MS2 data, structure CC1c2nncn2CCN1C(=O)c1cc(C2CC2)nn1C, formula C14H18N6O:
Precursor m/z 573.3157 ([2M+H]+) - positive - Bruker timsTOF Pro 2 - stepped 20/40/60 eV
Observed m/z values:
strong (>30%): 287.162 [C14H19N6O+]
medium (5-30%): 149.073 [C8H9N2O+]
weak (<5%): 96.056 [C4H6N3+] 218.126
